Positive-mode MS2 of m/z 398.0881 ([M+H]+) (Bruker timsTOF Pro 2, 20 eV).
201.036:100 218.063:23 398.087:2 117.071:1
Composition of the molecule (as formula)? C18H17F2NO5S
Major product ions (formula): 218.063 C9H10F2NO3+
Best-matching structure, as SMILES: COc1ccc(C(=O)NC2CS(=O)(=O)Cc3ccccc32)cc1OC(F)F
